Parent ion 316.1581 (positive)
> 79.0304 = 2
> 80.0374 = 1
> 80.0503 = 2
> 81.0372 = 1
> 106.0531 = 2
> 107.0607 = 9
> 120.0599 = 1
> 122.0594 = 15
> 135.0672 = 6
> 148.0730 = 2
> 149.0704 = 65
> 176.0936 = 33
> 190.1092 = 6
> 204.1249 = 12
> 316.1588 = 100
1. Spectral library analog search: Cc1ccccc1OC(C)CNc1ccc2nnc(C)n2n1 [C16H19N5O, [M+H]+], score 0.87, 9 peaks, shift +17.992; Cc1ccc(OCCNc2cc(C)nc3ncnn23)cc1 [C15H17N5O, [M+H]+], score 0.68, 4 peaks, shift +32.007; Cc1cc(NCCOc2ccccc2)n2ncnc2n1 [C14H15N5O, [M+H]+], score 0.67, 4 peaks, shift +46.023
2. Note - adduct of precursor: [M+H]+
3. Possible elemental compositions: C10H26ClN5O2S (+4.0 ppm), C16H18FN5O (+4.1 ppm), C13H22FN5OS (-6.6 ppm), C11H21N7O2S (+9.8 ppm); 32 CHNOPSFCl formulas within 10 ppm
4. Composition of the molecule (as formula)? C16H18FN5O
5. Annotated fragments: 190.1092 C9H12N5+, 176.0936 C8H10N5+
6. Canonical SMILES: c1cc2nnc(C)n2nc1NCC(CC)Oc1ccccc1F
7. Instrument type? Bruker timsTOF Pro 2
8. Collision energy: stepped 20/40/60 eV
